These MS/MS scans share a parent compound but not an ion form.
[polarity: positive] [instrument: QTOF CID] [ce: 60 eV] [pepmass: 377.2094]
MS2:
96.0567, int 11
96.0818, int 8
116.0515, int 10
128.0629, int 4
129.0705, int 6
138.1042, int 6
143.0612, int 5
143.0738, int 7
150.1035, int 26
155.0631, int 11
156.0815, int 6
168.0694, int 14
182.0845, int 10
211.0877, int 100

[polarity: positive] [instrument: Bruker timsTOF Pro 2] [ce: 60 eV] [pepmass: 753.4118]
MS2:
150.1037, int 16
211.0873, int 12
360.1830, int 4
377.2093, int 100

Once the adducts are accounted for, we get 376.2021 from 377.2094 as [M+H]+; 376.2023 from 753.4118 as [2M+H]+.
FORMULA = C21H24N6O
FRAGMENTS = from the [2M+H]+ precursor, 377.2093 C21H25N6O+, 360.1830 C21H22N5O+, 211.0873 C13H11N2O+, 150.1037 C8H12N3+
NAME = 3-cyclopropyl-1-phenyl-N-({5H,6H,7H,8H,9H-[1,2,4]triazolo[4,3-a]azepin-3-yl}methyl)-1H-pyrazole-5-carboxamide
SMILES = O=C(NCc1nnc2n1CCCCC2)c1cc(C2CC2)nn1-c1ccccc1
